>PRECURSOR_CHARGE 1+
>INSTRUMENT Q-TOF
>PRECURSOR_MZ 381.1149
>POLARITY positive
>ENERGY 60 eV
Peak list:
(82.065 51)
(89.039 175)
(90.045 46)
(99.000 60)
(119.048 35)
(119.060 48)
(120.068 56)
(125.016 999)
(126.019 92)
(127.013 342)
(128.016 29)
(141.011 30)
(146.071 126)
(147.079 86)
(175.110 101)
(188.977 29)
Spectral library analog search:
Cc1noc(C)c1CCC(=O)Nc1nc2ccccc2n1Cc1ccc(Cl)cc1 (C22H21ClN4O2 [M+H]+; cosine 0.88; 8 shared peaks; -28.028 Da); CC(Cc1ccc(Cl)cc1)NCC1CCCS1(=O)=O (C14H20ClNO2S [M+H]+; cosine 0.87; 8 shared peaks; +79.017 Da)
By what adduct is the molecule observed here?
[M+H]+
Neutral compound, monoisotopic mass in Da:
380.1074
Formulas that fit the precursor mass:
C17H21ClN4O2S (+0.7 ppm), C9H25ClN6O4S2 (+2.4 ppm), C14H19ClF6N2O (-3.6 ppm); 157 CHNOPSFCl formulas within 10 ppm
Elemental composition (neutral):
C17H21ClN4O2S
Which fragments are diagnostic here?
125.016 = chlorobenzyl
Unsaturation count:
9
Moieties:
secondary amine, sulfonamide, benzene ring, piperidine, pyrazole, aryl chloride
Molecular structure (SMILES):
C1CN(S(=O)(=O)c2c(C)cccc2Cl)CCC1n1ncc2c1CNC2
